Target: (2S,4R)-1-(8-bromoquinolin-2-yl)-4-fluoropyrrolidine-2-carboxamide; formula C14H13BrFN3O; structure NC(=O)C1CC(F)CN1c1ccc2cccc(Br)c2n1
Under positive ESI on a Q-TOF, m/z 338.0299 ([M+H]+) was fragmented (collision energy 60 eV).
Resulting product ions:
intense, >30%: m/z 127.042, 205.960 [C9H5BrN+], 273.003 [C13H10BrN2+]
moderate, 5-30%: m/z 126.035, 166.066, 167.074, 193.077, 194.084 [C13H10N2+]
faint, <5%: m/z 192.069, 245.993, 293.008 [C13H11BrFN2+]
Collision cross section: 161.6
